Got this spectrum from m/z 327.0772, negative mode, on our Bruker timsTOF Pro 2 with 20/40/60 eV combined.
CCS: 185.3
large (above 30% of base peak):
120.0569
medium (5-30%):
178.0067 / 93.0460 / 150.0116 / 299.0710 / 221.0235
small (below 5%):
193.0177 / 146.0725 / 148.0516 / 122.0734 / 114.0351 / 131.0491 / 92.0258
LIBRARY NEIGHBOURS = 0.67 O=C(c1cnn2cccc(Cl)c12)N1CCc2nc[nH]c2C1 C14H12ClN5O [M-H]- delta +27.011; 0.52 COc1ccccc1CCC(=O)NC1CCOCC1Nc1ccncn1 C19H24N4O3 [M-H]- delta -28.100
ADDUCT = [M-H]-
CANDIDATE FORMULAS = C12H13F5N2O3 (-0.5 ppm), C15H13ClN6O (+1.6 ppm), C14H17ClN2O5 (+5.7 ppm), C17H22Cl2S (+7.8 ppm); 85 CHNOPSFCl formulas within 10 ppm
FORMULA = C15H13ClN6O
FRAGMENTS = 221.0235 C9H6ClN4O-; 146.0725 C8H8N3-; 120.0569 C6H6N3-; 93.0460 C5H5N2-
SMILES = O=C(c1cn(-c2ccc(Cl)cc2)nn1)N1CCc2nc[nH]c2C1
